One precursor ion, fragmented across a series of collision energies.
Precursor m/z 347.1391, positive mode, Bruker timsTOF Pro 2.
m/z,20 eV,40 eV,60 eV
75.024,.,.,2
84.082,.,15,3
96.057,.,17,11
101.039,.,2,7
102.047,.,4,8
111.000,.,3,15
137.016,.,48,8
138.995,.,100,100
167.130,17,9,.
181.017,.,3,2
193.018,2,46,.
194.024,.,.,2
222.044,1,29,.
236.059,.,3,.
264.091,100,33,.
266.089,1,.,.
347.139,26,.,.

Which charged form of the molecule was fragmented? [M+H]+. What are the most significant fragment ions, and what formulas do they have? 264.091 C13H15ClN3O+; 222.044 C10H9ClN3O+; 193.018 C9H6ClN2O+; 167.130 C8H15N4+; 111.000 C6H4Cl+; 96.057 C4H6N3+; 84.082 C5H10N+. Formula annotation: C16H19ClN6O. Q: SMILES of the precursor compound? CCCN(Cc1nnc(-c2ccccc2Cl)o1)Cc1nncn1C.
